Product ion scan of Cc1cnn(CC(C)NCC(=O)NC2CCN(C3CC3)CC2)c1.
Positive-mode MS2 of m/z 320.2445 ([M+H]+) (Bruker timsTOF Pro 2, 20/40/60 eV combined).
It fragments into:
strong (>30%): 124.113 152.119 320.245
medium (5-30%): 70.065 96.081 122.097 123.092 141.139 167.119 238.192
weak (<5%): 82.065 83.061 84.080 95.061
